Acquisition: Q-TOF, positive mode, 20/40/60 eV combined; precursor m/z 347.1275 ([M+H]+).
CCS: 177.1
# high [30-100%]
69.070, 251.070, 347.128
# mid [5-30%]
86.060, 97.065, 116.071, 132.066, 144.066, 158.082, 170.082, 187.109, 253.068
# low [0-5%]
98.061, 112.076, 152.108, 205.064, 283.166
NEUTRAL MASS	346.1199
FORMULA	C14H22N2O6S
SMILES	O=C(O)C1CN(S(=O)(=O)C2CN(C(=O)C3CCCC3)C2)CCO1
